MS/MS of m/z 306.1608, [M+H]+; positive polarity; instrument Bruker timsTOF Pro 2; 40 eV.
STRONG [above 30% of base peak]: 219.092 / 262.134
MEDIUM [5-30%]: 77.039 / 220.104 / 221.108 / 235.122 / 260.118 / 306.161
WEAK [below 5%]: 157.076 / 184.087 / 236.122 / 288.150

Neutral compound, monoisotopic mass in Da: 305.1528. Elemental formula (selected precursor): C19H20N3O+. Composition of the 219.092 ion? C15H11N2+. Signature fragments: 77.039 = phenyl. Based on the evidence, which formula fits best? C19H19N3O. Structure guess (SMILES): Cc1cccc(-c2nc(N3CCOCC3)nc3ccccc23)c1.
